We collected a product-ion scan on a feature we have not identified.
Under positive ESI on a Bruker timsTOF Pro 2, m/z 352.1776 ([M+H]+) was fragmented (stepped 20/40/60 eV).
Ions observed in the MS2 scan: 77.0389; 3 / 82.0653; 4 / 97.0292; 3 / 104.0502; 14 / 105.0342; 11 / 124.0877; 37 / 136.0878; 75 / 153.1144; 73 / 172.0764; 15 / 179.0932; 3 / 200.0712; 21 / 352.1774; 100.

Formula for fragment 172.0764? C11H10NO+. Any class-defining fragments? 77.0389 = phenyl. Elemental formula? C19H21N5O2. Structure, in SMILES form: Cc1oc(-c2ccccc2)nc1CC(=O)NCc1nnc2n1CCCC2.
